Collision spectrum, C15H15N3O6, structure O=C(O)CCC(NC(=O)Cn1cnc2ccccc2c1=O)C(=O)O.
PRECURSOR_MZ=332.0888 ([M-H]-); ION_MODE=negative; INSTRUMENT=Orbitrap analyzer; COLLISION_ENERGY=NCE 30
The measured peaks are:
|mass/charge|INTENSITY|Annotation|
|---|---|---|
|41.998|15|CNO-|
|102.055|27|C4H8NO2-|
|124.039|26|C6H6NO2-|
|128.034|30|C5H6NO3-|
|145.040|100|C8H5N2O-|
|146.045|61|C5H8NO4-|
|159.055|52|C9H7N2O-|
|177.066|5||
|185.034|15|C10H5N2O2-|
|202.061|5|C10H8N3O2-|
|203.045|8||
|270.086|3|C14H12N3O3-|
|288.097|8|C14H14N3O4-|
